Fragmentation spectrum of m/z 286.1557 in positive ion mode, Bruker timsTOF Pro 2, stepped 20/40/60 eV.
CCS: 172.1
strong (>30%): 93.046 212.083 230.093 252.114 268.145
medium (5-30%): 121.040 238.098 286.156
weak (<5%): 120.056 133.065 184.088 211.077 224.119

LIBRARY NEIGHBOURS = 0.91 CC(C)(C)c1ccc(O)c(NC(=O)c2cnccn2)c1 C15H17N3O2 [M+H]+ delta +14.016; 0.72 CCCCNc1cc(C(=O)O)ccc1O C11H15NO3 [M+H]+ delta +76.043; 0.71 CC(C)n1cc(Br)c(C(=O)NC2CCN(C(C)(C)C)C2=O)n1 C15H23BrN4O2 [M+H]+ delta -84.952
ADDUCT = [M+H]+
NEUTRAL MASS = 285.1477
CANDIDATE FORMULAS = C16H19N3O2 (+2.4 ppm), C11H20ClN7 (+5.4 ppm), C9H24FN5S2 (+9.5 ppm); 20 CHNOPSFCl formulas within 10 ppm
FORMULA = C16H19N3O2
FRAGMENTS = 268.145 C16H18N3O+, 252.114 C15H14N3O+, 230.093 C12H12N3O2+, 212.083 C12H10N3O+, 93.046 C5H5N2+
SMILES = c1c(C(C)(C)C)ccc(O)c1NC(=O)c1cnc(C)cn1
